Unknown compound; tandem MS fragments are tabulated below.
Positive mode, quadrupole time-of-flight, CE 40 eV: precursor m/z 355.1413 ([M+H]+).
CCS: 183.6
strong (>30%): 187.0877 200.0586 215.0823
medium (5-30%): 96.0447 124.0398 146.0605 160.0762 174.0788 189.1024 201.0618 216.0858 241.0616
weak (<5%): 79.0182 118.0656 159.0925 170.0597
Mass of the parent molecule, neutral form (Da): 354.1328. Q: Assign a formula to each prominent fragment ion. 215.0823 C12H11N2O2+, 200.0586 C11H8N2O2+, 189.1024 C11H13N2O+, 187.0877 C11H11N2O+, 124.0398 C6H6NO2+. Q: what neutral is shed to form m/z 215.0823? C6H8N2O2. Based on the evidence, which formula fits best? C18H18N4O4. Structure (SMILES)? N(Cc1ccc(C(N)=O)o1)C(=O)c1cn(C)nc1-c1ccccc1OC.
